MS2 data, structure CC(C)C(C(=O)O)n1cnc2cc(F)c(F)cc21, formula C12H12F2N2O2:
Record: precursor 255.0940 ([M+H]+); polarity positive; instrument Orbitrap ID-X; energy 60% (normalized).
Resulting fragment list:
45.0333: 4% / 55.0540: 9% C4H7+ / 59.0489: 17% C3H7O+ / 101.0195: 3% / 128.0305: 14% / 135.0353: 2% C7H4FN2+ / 155.0414: 100% C7H5F2N2+ / 163.0414: 2%
